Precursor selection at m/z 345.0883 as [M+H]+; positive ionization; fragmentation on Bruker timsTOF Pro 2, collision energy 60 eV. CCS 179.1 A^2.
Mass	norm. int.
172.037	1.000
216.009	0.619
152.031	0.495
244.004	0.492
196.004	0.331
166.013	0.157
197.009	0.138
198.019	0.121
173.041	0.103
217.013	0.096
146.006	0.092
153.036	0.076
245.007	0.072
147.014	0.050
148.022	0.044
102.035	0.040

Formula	C15H15F3N2O2S
Name	N-[(1-hydroxycyclobutyl)methyl]-3-methyl-6-(trifluoromethyl)thieno[2,3-b]pyridine-2-carboxamide
Smiles	Cc1c(C(=O)NCC2(O)CCC2)sc2nc(C(F)(F)F)ccc12
